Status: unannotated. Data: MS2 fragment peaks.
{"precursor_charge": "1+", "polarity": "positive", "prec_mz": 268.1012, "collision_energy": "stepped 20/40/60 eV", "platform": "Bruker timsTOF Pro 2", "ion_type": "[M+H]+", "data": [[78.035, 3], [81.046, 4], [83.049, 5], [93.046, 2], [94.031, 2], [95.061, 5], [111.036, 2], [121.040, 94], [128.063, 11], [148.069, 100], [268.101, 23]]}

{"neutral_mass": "267.0932", "precursor_ion": "C11H12F2N5O+", "fragments": "148.069 C5H8F2N3+, 121.040 C6H5N2O+", "formula": "C11H11F2N5O", "rdbe": "8", "groups": "urea, pyridine, pyrazole", "smiles": "O=C(Nc1cccnc1)Nc1ccn(CC(F)F)n1"}
